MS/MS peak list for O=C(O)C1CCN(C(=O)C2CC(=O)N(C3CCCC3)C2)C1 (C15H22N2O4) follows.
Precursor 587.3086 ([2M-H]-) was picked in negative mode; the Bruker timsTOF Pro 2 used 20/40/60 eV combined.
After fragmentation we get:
(114.0565, 34)[C5H8NO2-] (152.0719, 143)[C8H10NO2-] (249.1605, 125)[C14H21N2O2-] (293.1505, 1000)[C15H21N2O4-]
